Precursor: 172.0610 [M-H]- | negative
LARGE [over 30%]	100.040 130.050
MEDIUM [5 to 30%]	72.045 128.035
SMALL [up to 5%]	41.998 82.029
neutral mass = 173.0688
candidate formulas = C7H11NO4 (-3.1 ppm), C8H12FNS (+4.8 ppm)
formula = C7H11NO4
neutral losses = C2H2O (ketene) to 130.050
diagnostic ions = 41.998 = cyanate
smiles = CC(=O)N1CC(O)CC1C(=O)O
instrument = Orbitrap ID-X
collision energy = NCE 30
